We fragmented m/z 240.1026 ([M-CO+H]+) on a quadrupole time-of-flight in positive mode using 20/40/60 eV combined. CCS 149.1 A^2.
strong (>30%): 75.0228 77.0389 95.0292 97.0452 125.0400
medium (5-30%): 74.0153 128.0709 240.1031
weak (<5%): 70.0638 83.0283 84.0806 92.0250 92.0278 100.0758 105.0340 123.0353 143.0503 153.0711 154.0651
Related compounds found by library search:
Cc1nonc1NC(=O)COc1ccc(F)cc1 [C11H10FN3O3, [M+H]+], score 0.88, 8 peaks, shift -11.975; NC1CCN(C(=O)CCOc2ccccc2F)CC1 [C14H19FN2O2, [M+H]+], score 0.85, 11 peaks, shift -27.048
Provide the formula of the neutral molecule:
C13H14FNO4
Any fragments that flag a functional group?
77.0389 = phenyl
Canonical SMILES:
O=C(O)CN(C(=O)COc1ccccc1F)C1CC1
